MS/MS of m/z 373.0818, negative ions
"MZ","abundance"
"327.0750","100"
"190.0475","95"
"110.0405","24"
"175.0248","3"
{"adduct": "[M+HCOO]-", "neutral_mass": "328.0835", "candidate_formulas": "C15H12F4N2O2 (+0.3 ppm), C17H16ClF3O (-1.8 ppm), C18H14F2N2S (-3.0 ppm), C14H17ClN2O5 (+3.0 ppm), C20H12N2O3 (-3.6 ppm); 39 CHNOPSFCl formulas within 5 ppm", "formula": "C15H12F4N2O2", "fragments": "327.0750 C15H11F4N2O2-; 175.0248 C7H4F3NO-; 110.0405 C6H5FN-", "neutral_losses": "CH2O2 (formic acid from the adduct) to 327.0750", "groups": "methoxy, urea, benzene ring, trifluoromethyl, aryl fluoride", "smiles": "COc1ccc(C(F)(F)F)cc1NC(=O)Nc1ccccc1F", "instrument": "Orbitrap ID-X", "collision_energy": "15% (normalized)"}
